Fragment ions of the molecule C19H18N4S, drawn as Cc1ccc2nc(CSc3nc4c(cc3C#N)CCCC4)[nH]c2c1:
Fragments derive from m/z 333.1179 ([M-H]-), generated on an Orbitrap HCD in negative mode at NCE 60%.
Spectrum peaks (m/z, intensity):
{"mz": [57.9751, 161.0170, 175.0326, 189.0482, 272.1183, 305.0858, 306.1057, 333.1170],
 "y": [12, 2, 14, 100, 2, 6, 3, 34],
 "ion": ["", "C8H5N2S-", "C9H7N2S-", "C10H9N2S-", "", "C17H13N4S-", "C18H16N3S-", "C19H17N4S-"]}
